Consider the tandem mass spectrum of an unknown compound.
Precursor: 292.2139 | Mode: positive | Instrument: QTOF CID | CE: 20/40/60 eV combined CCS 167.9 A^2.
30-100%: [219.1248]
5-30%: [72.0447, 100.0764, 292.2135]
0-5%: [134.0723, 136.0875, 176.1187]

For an [M+H]+ ion, the uncharged species has mass 292.2139 - 1.0073 = 291.2066 Da.
Accurate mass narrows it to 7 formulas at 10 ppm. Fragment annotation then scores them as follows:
C12H26FN5O2 -1.5 ppm, 95%
C15H25N5O +2.4 ppm, 100%
C13H30N3O2P -3.2 ppm, 95%
C14H30ClN3O -3.8 ppm, 95%
Top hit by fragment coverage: C15H25N5O [+2.4 ppm, RDBE 6]
Taking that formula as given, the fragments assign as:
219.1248 C11H15N4O+, loss of diethylamine (C4H11N)
176.1187 C10H14N3+, loss of C5H12N2O
100.0764 C5H10NO+, loss of C10H16N4
72.0447 C3H6NO+, loss of C12H20N4
Give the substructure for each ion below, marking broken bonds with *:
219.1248 *C(=O)N1CCCC(c2nncn2C2CC2)C1
176.1187 *CCCC(C*)c1nncn1C1CC1
100.0764 *C(=O)N(CC)CC
Output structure CCN(CC)C(=O)N1CCCC(c2nncn2C2CC2)C1, formula C15H25N5O.
